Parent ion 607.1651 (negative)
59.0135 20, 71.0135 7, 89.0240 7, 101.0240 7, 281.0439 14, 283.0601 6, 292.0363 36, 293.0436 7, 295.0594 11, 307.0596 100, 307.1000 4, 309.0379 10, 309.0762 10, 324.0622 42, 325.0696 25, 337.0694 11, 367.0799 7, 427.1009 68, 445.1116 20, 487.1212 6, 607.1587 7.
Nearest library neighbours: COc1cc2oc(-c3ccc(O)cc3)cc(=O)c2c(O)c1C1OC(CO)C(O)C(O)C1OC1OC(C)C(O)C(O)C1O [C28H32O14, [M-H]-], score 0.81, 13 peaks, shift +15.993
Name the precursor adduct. [M-H]-
Theoretical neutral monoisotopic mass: 608.1741
What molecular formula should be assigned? C28H32O15
Give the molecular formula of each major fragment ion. 445.1116 C22H21O10-; 427.1009 C22H19O9-; 325.0696 C18H13O6-; 324.0622 C18H12O6-; 307.0596 C18H11O5-; 292.0363 C17H8O5-; 281.0439 C16H9O5-; 59.0135 C2H3O2-
Which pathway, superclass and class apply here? Shikimates and Phenylpropanoids / Flavonoids / Flavones
Inferred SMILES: COc1cc2oc(-c3ccc(O)cc3)cc(=O)c2c(O)c1C1OC(CO)C(O)C(O)C1OC1OC(CO)C(O)C(O)C1O
Substance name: Spinosin
Natural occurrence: Ziziphus jujuba, Ziziphus spina-christi
Instrument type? Orbitrap ID-X
CE: NCE 45
